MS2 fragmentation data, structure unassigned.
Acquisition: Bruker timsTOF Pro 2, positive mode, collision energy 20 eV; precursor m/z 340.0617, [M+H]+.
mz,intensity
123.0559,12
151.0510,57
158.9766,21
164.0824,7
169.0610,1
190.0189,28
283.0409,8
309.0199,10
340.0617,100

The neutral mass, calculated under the [M+H]+ assumption, is 340.0617 - 1.0073 = 339.0544 Da.
At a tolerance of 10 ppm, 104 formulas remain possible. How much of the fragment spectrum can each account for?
C9H12F2N5O5P 0.0 ppm, 100%
C10H12ClF2N5O4 -0.5 ppm, 100%
C15H15Cl2N3O2 +0.9 ppm, 100%
C14H15ClN3O3P +1.4 ppm, 100%
Result: C15H15Cl2N3O2 (+0.9 ppm, RDBE 9). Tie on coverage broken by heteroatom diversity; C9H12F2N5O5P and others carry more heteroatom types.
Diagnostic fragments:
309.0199 C14H11Cl2N2O2+, loss of methylamine (CH5N)
190.0189 C8H10Cl2N+, loss of C7H6N2O2
158.9766 C7H5Cl2+, loss of C8H11N3O2
151.0510 C7H7N2O2+, loss of C8H9Cl2N
123.0559 C6H7N2O+, loss of C9H9Cl2NO
Possible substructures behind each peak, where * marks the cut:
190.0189 *N(C)Cc1cc(Cl)cc(Cl)c1
158.9766 *Cc1cc(Cl)cc(Cl)c1
151.0510 *C(=O)c1nc(C)c(C)[nH]c1=O
123.0559 *c1nc(C)c(C)[nH]c1=O
Everything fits Cc1nc(C(=O)N(C)Cc2cc(Cl)cc(Cl)c2)c(=O)[nH]c1C, a C15H15Cl2N3O2 molecule.
